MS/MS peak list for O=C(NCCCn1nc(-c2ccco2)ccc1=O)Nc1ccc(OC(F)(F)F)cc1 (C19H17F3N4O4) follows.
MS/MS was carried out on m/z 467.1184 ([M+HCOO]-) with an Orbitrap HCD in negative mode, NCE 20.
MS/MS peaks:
Mz: [44.9976, 161.0347, 176.0319, 421.1124]
RelativeIntensity: [7, 11, 100, 25]
assignment: [null, null, null, "C19H16F3N4O4-"]
